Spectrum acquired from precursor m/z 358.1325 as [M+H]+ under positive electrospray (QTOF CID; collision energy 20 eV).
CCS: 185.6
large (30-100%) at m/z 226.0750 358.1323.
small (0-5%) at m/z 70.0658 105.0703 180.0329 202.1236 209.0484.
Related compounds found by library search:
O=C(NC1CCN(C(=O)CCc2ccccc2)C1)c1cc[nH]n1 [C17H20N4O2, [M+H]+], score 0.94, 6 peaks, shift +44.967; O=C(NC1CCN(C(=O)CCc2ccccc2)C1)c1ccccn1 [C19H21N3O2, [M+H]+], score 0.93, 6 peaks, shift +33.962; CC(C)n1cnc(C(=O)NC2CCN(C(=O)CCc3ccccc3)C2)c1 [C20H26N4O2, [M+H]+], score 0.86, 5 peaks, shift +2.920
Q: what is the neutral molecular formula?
C19H20ClN3O2
Suggested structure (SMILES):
c1cc(C(=O)NC2CCN(C(=O)CCc3ccccc3)C2)ncc1Cl
Annotated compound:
5-chloro-N-[1-(3-phenylpropanoyl)pyrrolidin-3-yl]pyridine-2-carboxamide
